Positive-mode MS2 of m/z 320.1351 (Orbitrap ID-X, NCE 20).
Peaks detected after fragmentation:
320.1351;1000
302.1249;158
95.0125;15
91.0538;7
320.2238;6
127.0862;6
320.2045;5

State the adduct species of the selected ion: [M+H]+
What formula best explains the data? C14H17N5O4
SMILES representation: COc1nc(CNC(=O)c2ccoc2)nc(N2CCOCC2)n1
